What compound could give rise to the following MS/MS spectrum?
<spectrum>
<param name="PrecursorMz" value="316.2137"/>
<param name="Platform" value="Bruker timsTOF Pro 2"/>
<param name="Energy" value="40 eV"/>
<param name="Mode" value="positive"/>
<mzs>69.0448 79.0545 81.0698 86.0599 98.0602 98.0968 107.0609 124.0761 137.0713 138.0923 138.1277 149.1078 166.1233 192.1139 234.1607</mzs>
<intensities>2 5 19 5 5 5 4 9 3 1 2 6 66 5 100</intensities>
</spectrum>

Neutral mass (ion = [M+H]+): 316.2137 - 1.0073 = 315.2064 Da.
Mass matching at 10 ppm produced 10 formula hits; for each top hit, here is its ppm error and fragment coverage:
C17H25N5O +1.6 ppm, 99%
C14H26FN5O2 -2.0 ppm, 55%
C15H30N3O2P -3.6 ppm, 55%
C14H29N5OS -9.1 ppm, 55%
Fragment-based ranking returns C17H25N5O; error = +1.6 ppm, RDBE = 8.
Fragment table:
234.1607 C13H20N3O+, loss of C4H6N2
192.1139 C10H14N3O+, loss of C7H12N2
166.1233 C10H16NO+, loss of C7H10N4
149.1078 C9H13N2+, loss of C8H13N3O
124.0761 C7H10NO+, loss of C10H16N4
98.0602 C5H8NO+, loss of C12H18N4
86.0599 C4H8NO+, loss of C13H18N4
81.0698 C6H9+, loss of C11H17N5O
79.0545 C6H7+, loss of C11H19N5O
Annotated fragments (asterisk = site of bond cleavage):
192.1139 *C(=O)N1CCCCC1Cn1cccn1
166.1233 *CCCC(=O)N1CCCCC1C*
149.1078 *CCCCC(*)Cn1cccn1
Hence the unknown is Cc1nccn1CCCC(=O)N1CCCCC1Cn1cccn1, corresponding to C17H25N5O.
